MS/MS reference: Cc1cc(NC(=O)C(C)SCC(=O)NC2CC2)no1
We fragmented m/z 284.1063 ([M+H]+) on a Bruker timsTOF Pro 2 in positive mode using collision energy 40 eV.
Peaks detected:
70.0657|31
73.0110|75
80.0488|6
83.0620|7
84.0453|9
84.0823|25
88.0289|6
96.0451|7
97.0896|7
99.0568|80
101.0058|5
102.0366|9
111.0557|56
113.0708|25
125.0722|100
130.0688|17
143.0287|16
158.0660|45
171.0618|5
185.0367|10
Collision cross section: 162.6
